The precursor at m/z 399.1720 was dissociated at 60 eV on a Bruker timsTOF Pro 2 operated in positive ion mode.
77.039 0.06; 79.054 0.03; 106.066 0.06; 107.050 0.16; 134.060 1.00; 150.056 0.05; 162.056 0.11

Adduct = [M+H]+
Neutral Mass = 398.1642
Candidate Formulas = C22H23FN2O4 (+1.4 ppm), C14H28ClFN6O2S (-5.0 ppm), C21H31ClO3S (-8.8 ppm), C18H33ClFO2PS (+9.0 ppm); 118 CHNOPSFCl formulas within 10 ppm
Formula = C22H23FN2O4
Fragments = 134.060 C8H8NO+; 107.050 C7H7O+; 106.066 C7H8N+; 79.054 C6H7+; 77.039 C6H5+
Diagnostic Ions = 77.039 = phenyl
Smiles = c12ccccc1N(CCC(=O)N(c1cccc(F)c1)C1CCOCC1)C(=O)CO2
